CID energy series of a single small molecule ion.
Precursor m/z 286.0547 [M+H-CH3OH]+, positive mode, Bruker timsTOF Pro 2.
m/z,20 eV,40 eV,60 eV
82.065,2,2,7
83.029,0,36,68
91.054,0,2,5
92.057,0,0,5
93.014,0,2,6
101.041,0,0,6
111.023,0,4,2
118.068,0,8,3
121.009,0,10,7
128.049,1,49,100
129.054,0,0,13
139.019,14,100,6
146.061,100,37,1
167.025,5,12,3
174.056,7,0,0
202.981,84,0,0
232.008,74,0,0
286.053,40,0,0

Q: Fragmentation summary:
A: 232.008 C8H7FNO4S+; 202.981 C7H4FO4S+; 139.019 C7H4FO2+
Q: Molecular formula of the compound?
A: C13H16FNO5S
Q: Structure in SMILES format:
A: COC1CCN(S(=O)(=O)c2ccc(C(=O)O)c(F)c2)CC1
